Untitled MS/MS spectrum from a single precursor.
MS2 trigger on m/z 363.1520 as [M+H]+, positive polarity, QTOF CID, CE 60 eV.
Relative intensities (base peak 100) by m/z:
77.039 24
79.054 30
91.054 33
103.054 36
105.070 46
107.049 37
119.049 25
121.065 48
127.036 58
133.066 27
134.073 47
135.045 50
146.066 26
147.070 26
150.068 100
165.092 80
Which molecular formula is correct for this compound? C19H20F2N2O3
SMILES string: COc1cc2c(cc1OC)CN(C(=O)NCc1cc(F)ccc1F)CC2
Q: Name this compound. N-[(2,5-difluorophenyl)methyl]-6,7-dimethoxy-1,2,3,4-tetrahydroisoquinoline-2-carboxamide
